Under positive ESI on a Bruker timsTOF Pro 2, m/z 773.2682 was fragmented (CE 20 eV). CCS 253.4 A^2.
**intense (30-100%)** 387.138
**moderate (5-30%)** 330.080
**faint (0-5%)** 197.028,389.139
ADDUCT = [2M+H]+
FORMULA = C20H22N2O4S
GROUPS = amide; sulfone; benzene ring
SMILES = CCS(=O)(=O)c1ccccc1C(=O)Nc1cc(C(=O)NC2CC2)ccc1C
NAME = N-cyclopropyl-3-[2-(ethanesulfonyl)benzamido]-4-methylbenzamide
